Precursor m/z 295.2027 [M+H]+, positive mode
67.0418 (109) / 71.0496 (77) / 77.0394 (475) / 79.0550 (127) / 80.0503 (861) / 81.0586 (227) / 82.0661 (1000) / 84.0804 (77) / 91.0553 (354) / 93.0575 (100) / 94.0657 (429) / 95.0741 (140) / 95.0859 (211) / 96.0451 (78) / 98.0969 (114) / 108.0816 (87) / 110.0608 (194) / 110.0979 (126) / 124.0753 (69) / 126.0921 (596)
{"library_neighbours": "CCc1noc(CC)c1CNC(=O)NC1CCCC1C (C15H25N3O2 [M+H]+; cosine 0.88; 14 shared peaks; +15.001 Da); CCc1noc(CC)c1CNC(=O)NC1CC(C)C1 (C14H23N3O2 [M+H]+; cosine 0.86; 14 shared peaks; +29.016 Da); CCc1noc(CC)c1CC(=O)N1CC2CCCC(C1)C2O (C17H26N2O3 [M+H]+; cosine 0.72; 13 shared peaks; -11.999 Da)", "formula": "C16H26N2O3", "fragments": "126.0921 C7H12NO+, 82.0661 C5H8N+, 80.0503 C5H6N+", "groups": "amide", "smiles": "CCc1noc(CC)c1CNC(=O)C1CCCOC1CC", "instrument": "Bruker timsTOF Pro 2", "collision_energy": "60 eV", "ccs": "174.2"}
